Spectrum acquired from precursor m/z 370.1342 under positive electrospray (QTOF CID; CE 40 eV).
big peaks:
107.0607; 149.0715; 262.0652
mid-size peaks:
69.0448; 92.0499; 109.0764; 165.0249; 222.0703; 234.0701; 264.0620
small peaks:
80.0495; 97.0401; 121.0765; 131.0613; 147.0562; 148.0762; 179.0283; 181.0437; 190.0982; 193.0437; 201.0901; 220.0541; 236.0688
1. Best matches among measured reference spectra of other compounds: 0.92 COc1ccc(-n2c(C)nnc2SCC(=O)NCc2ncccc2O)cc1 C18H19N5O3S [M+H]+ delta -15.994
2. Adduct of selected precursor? [M+H]+
3. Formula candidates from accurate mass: C13H14F3N9O (-1.1 ppm), C18H19N5O2S (+2.6 ppm), C22H21ClFNO (-7.2 ppm), C11H20FN5O8 (-7.2 ppm), C15H15N9O3 (-7.8 ppm); 94 CHNOPSFCl formulas within 10 ppm
4. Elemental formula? C18H19N5O2S
5. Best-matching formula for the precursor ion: C18H20N5O2S+
6. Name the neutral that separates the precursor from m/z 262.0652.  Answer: C6H8N2
7. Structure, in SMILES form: C(NC(=O)CSc1nnc(C)n1-c1ccc(OC)cc1)c1ccccn1
8. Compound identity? 2-{[4-(4-methoxyphenyl)-5-methyl-4H-1,2,4-triazol-3-yl]sulfanyl}-N-[(pyridin-2-yl)methyl]acetamide
